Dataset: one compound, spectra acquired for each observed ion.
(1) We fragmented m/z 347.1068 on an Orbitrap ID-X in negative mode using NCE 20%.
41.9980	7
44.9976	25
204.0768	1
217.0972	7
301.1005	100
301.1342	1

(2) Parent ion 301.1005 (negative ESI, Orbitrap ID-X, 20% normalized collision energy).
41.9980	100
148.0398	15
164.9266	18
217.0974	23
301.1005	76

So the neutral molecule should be 302.1086 from 347.1068 as [M+HCOO]-, 302.1078 from 301.1005 as [M-H]-.
Molecular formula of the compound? C16H18N2O2S. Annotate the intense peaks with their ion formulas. from the [M-H]- precursor, 217.0974 C12H13N2O2-; 41.9980 CNO-. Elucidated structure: CCc1ccc(C(=O)NCCNC(=O)c2cccs2)cc1. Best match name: N-(2-{[(4-ethylphenyl)carbonyl]amino}ethyl)thiophene-2-carboxamide.
